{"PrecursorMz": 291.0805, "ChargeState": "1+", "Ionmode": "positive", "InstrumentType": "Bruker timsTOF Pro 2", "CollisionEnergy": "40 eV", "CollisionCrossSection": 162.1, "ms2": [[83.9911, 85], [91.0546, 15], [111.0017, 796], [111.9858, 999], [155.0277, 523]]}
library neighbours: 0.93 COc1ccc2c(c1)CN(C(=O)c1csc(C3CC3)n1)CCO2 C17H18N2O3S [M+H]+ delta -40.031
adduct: [M+H]+
neutral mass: 290.0725
formula: C14H14N2O3S
rdbe: 9
smiles: O=C(c1cscn1)N1CCOc2ccccc2C1CO
